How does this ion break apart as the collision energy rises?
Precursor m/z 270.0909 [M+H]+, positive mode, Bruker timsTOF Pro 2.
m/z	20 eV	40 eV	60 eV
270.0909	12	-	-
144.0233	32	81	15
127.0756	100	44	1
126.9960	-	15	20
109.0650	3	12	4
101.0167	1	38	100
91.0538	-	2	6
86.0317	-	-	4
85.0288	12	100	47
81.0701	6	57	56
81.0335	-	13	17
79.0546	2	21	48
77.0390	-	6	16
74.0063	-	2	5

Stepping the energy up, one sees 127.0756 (C7H11O2+) lose its lead to 101.0167 (C3H5N2S+).
Top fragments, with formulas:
144.0233 C4H6N3OS+, 127.0756 C7H11O2+, 126.9960 C4H3N2OS+, 109.0650 C7H9O+, 101.0167 C3H5N2S+, 85.0288 C4H5O2+, 81.0701 C6H9+, 81.0335 C5H5O+
What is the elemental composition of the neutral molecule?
C11H15N3O3S
Structure, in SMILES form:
NC(=O)c1cnc(NC(=O)CCC2CCCO2)s1
Name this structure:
2-[3-(oxolan-2-yl)propanamido]-1,3-thiazole-5-carboxamide
